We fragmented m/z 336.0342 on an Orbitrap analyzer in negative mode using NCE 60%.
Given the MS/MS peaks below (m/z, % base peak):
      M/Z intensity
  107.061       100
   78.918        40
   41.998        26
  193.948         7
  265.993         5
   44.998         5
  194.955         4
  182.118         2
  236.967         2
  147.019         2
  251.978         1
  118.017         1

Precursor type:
[M-H]-
Predicted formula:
C14H16BrN3O2
Please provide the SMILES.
CN(CC1(O)CCC1)C(=O)c1cc(Br)cc2[nH]cnc12
